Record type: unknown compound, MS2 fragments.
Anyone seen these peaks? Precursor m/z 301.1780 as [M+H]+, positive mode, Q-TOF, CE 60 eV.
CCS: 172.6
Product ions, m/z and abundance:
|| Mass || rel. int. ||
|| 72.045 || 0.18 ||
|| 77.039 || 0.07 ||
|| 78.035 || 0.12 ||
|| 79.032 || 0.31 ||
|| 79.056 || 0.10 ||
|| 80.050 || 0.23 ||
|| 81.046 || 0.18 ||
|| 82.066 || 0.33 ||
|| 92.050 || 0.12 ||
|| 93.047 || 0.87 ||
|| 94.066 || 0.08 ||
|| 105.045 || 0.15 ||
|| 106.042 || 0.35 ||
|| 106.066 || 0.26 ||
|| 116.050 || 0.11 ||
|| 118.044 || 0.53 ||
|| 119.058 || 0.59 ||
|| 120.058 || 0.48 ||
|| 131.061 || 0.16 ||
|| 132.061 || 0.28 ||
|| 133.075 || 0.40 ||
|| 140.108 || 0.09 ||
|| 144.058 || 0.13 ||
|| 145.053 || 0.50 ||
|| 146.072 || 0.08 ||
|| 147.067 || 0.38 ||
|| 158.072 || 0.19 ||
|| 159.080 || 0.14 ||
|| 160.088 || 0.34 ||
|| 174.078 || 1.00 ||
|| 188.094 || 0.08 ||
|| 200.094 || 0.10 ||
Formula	C15H20N6O
Name	N,N-dimethyl-1-[6-(1H-pyrazol-1-yl)pyrazin-2-yl]piperidine-4-carboxamide
Smiles	CN(C)C(=O)C1CCN(c2cncc(-n3cccn3)n2)CC1
